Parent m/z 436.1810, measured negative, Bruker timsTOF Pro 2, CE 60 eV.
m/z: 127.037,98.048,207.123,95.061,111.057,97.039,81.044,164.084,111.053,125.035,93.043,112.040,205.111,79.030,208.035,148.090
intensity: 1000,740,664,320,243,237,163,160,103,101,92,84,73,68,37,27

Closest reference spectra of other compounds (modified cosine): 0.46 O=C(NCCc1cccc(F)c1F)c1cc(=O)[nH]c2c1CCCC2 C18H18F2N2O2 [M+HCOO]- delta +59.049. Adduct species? [M+HCOO]-. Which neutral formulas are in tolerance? C16H24F3N5O3 (-0.8 ppm), C19H23F2N5O2 (+2.1 ppm), C16H27F2N5O2S (-6.5 ppm), C24H23F2N3 (-8.2 ppm), C18H31Cl2N3O2 (+8.9 ppm); 78 CHNOPSFCl formulas within 10 ppm. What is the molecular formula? C19H23F2N5O2. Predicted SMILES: CC(=O)NC1CN(C(=O)NCCc2cc(F)ccc2F)CC1c1ccnn1C.
